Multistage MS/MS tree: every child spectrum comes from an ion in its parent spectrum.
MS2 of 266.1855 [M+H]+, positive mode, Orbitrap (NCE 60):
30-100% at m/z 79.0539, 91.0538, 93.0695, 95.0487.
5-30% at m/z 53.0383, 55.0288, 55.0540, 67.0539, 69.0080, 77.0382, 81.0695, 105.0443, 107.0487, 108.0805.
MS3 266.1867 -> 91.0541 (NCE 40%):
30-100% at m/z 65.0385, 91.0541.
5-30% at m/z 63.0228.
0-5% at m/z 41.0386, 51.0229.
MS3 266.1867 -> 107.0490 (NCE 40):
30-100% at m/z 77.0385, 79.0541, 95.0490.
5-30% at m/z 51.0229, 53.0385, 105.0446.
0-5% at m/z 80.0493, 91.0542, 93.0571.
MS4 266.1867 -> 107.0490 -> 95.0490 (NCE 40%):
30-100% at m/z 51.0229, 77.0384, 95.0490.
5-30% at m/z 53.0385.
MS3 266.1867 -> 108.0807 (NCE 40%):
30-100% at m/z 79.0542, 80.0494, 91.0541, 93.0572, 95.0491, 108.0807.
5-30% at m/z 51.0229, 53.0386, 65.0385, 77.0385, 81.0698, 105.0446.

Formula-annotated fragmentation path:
C14H24N3O2+ -(C7H17N3O2)-> C7H7+
C14H24N3O2+ -(C7H17N3O)-> C7H7O+ -(C)-> C6H7O+
C14H24N3O2+ -(C7H14N2O2)-> C7H10N+
1. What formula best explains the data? C14H23N3O2
2. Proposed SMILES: CCOC1CC2(CCN(c3nc(C(C)C)no3)C2)C1
